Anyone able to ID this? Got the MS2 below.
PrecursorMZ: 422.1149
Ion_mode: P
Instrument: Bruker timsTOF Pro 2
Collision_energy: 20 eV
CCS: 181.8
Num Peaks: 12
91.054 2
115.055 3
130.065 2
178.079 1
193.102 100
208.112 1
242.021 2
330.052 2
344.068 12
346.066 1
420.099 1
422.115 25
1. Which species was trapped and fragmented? [M+H]+
2. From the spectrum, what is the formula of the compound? C20H18F3N3O2S
3. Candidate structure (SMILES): Cn1cc(S(=O)(=O)N2Cc3ccccc3C(c3ccccc3)C2)c(C(F)(F)F)n1
